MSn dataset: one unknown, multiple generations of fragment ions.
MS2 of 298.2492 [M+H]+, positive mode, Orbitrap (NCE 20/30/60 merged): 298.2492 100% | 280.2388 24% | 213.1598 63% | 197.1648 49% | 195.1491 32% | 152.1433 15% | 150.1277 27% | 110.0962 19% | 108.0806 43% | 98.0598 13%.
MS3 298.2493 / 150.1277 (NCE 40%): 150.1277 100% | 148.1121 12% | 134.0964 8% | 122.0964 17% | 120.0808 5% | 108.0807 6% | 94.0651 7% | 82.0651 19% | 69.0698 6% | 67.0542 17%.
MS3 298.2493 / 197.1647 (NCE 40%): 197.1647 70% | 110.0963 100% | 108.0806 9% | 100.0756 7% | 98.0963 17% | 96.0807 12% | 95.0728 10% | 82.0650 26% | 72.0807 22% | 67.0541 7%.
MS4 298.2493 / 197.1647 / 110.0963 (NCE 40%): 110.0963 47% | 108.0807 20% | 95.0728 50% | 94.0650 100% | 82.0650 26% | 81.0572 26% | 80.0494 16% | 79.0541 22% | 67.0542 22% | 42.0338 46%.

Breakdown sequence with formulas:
C16H32N3O2+, minus C6H16N2O2 gives C10H16N+
C16H32N3O2+, minus C5H11NO gives C11H21N2O+, minus C4H9NO gives C7H12N+
{"formula": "C16H31N3O2", "smiles": "CC(C)NC(=O)CN1CCC(O)(CN2CCCCC2)CC1"}
